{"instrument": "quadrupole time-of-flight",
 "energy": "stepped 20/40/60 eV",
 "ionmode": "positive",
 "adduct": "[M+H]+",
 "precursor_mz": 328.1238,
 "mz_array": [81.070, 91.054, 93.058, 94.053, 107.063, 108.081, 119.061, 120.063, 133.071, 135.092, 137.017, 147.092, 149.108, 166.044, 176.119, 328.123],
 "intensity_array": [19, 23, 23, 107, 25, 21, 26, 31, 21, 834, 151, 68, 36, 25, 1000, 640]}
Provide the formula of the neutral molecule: C16H17N5OS. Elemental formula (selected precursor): C16H18N5OS+. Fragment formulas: 137.017 C6H5N2S+, 135.092 C8H11N2+, 94.053 C5H6N2+. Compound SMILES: c1csc(-c2noc(CN3CCc4c(ncn4C4CC4)C3)n2)c1.
